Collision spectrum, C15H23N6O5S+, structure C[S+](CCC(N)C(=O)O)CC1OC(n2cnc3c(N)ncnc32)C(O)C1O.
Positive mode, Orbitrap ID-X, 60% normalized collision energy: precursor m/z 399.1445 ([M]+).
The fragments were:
strong (>30%): 136.0613 [C5H6N5+] 97.0280 [C5H5O2+] 56.0492 [C3H6N+]
medium (5-30%): 102.0545 [C4H8NO2+] 69.0331 [C4H5O+] 74.0233 [C2H4NO2+] 61.0103 [C2H5S+] 74.0596 [C3H8NO+]
weak (<5%): 75.0259 [C3H7S+] 84.0439 [C4H6NO+]
